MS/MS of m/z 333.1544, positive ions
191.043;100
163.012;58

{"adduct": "[M+H]+", "neutral_mass": "332.1460", "candidate_formulas": "C16H23ClF2N2O (+1.3 ppm), C14H19F3N4O2 (+3.4 ppm), C17H16N8 (-8.0 ppm); 48 CHNOPSFCl formulas within 10 ppm", "formula": "C14H19F3N4O2", "fragments": "191.043 C7H6F3N2O+; 163.012 C5H2F3N2O+", "smiles": "CCn1cc(C(=O)N2CC3OCCN(C)C3C2)c(C(F)(F)F)n1", "instrument": "Bruker timsTOF Pro 2", "collision_energy": "40 eV", "ccs": "177.2"}
